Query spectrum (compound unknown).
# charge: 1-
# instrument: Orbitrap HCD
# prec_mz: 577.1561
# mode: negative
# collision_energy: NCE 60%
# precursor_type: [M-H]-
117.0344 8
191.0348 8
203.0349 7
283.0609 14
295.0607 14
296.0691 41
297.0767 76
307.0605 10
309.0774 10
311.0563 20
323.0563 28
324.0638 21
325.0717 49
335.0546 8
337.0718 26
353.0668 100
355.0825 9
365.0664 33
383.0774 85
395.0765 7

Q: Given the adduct [M-H]-, what is the neutral mass? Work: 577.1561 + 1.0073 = 578.1634 Da.
Exam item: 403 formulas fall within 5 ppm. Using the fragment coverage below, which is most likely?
C29H27FN4O6S -0.3 ppm, 100%
C27H30O14 -0.3 ppm, 99%
C25H23F5N8OS -0.3 ppm, 99%
Tie-break: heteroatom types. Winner C27H30O14 (-0.3 ppm, RDBE 13); runner-up C29H27FN4O6S needs more element kinds.
Peak-by-peak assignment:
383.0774 C20H15O8-, loss of C7H14O6
365.0664 C20H13O7-, loss of C7H16O7
353.0668 C19H13O7-, loss of C8H16O7
337.0718 C19H13O6-, loss of C8H16O8
325.0717 C18H13O6-, loss of C9H16O8
324.0638 C18H12O6-, loss of C9H17O8
323.0563 C18H11O6-, loss of C9H18O8
297.0767 C17H13O5-, loss of C10H16O9
296.0691 C17H12O5-, loss of C10H17O9
Biosynthetic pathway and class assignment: Shikimates and Phenylpropanoids / Flavonoids / Flavones
These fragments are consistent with Isoviolanthin, C27H30O14 (O=c1cc(-c2ccc(O)cc2)oc2c(C3OC(CO)C(O)C(O)C3O)c(O)c(C3OC(C)C(O)C(O)C3O)c(O)c12).
